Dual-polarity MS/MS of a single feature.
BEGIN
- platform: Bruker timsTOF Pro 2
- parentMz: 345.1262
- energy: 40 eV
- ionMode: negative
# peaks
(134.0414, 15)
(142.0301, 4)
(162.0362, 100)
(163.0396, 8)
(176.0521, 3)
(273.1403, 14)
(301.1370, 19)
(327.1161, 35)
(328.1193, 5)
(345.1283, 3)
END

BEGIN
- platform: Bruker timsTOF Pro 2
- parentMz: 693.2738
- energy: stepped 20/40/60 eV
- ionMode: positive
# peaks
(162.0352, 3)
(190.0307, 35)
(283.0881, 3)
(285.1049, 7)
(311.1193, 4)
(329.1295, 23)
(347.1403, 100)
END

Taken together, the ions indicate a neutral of 346.1335 from 345.1262 as [M-H]-, 346.1333 from 693.2738 as [2M+H]+.
Composition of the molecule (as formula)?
C18H19FN2O4
MS2 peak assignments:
from the [M-H]- precursor, 327.1161 C18H16FN2O3-; 301.1370 C17H18FN2O2-; 273.1403 C16H18FN2O-; 162.0362 C9H5FNO-; 134.0414 C8H5FN-
Translate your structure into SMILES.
O=C(O)CCC1CCCN(C(=O)c2cc(=O)[nH]c3cc(F)ccc23)C1
